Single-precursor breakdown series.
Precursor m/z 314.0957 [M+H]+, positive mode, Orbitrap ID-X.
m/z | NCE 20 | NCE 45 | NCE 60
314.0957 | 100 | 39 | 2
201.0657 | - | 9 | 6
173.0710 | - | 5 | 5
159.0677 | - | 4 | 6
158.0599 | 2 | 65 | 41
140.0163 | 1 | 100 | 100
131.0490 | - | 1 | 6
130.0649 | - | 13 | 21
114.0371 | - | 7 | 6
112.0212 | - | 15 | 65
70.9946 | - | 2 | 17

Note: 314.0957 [C16H16N3O2S+] is the top peak at low CE, replaced by 140.0163 [C6H6NOS+] once the energy is high.
Formula: C16H15N3O2S
Smiles: Cc1nc(C)c(C(=O)NCc2ccc(-c3ccco3)nc2)s1
